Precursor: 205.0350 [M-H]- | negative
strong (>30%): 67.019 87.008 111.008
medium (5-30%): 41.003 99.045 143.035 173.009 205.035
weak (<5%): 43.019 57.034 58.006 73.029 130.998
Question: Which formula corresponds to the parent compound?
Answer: C7H10O7
Question: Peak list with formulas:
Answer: 143.035 C6H7O4-; 111.008 C5H3O3-; 87.008 C3H3O3-; 67.019 C4H3O-; 41.003 C2HO-
Question: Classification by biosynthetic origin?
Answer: Fatty acids / Fatty Acids and Conjugates / Hydroxy fatty acids
Question: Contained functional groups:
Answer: carboxylic acid, ester, alcohol, methoxy
Question: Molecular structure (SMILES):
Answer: O=C(CC(O)(CC(=O)O)C(=O)O)OC
Question: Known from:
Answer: Opuntia ficus-indica
Question: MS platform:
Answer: Orbitrap ID-X, MSn scans merged into one pseudo-MS2
Question: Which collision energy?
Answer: NCE 15/20/40/60 merged
